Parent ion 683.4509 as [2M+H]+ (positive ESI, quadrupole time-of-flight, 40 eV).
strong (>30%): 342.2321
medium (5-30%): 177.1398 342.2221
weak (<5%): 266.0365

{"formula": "C19H27N5O", "smiles": "CC(C)Nc1cccc(CNC(=O)N2CCCc3c(cnn3C)C2)c1"}
